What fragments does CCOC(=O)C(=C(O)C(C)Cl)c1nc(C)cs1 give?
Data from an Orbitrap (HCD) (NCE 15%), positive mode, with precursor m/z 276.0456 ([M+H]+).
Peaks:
strong (>30%): 230.0036 240.0688
medium (5-30%): 212.0376 276.0456
weak (<5%): 166.0322 184.0427 202.0087
